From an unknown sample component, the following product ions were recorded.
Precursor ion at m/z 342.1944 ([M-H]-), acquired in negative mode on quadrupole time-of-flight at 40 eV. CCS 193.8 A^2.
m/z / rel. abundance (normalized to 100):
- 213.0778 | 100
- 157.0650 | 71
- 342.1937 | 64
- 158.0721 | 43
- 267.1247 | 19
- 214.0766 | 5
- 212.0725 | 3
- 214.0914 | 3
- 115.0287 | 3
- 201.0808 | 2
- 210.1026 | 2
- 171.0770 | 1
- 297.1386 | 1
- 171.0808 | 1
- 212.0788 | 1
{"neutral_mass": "343.2008", "precursor_ion": "C18H24N5O2-", "fragments": "267.1247 C15H15N4O-; 213.0778 C11H9N4O-; 158.0721 C9H8N3-", "formula": "C18H25N5O2", "rdbe": "9", "groups": "amide, tertiary amine, benzene ring", "smiles": "Cc1nc(-c2cccc(C(=O)NCC3(N(C)C)CCOCC3)c2)n[nH]1", "name": "N-{[4-(dimethylamino)oxan-4-yl]methyl}-3-(5-methyl-1H-1,2,4-triazol-3-yl)benzamide"}
